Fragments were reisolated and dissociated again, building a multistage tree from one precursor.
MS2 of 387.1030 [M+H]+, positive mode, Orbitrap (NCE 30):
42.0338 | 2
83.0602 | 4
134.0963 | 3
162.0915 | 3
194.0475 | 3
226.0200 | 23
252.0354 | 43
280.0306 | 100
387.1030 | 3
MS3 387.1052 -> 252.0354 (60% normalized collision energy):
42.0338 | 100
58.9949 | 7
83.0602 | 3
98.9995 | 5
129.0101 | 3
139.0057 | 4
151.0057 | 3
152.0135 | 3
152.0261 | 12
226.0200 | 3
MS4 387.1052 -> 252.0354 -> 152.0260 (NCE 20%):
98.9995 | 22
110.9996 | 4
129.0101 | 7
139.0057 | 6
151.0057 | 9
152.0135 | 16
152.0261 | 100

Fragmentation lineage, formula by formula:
C19H20ClN4OS+ -(C8H9NO)-> C11H11ClN3S+
formula	C19H19ClN4OS
smiles	Cc1ccc(NC(=O)C(C)Sc2nnc(C)n2-c2cccc(Cl)c2)cc1
